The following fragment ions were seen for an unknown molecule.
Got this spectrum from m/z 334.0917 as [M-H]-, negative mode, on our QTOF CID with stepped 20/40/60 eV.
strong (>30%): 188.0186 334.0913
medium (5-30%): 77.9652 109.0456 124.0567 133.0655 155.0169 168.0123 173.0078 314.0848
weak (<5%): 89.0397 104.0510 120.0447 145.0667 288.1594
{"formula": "C17H18FNO3S", "smiles": "Cc1cccc(F)c1S(=O)(=O)NCC1CCOc2ccccc21"}
